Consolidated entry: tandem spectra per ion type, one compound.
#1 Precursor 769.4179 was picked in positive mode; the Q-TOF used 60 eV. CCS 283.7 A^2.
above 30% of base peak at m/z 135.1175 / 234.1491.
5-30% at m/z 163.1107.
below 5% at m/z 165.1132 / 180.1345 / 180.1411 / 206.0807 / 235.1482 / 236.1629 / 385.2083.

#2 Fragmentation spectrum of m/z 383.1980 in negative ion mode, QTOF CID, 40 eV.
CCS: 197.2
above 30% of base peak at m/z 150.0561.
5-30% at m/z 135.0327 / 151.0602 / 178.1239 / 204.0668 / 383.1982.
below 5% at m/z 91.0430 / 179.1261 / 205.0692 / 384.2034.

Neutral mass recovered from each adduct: 384.2053 from 769.4179 as [2M+H]+; 384.2053 from 383.1980 as [M-H]-.
1. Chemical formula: C22H28N2O4
2. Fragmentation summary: from the [2M+H]+ precursor, 234.1491 C14H20NO2+, 163.1107 C11H15O+, 135.1175 C10H15+
3. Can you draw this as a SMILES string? C(=O)(CCNC(=O)C12CC3CC(CC(C3)C1)C2)Nc1cccc(C(=O)OC)c1
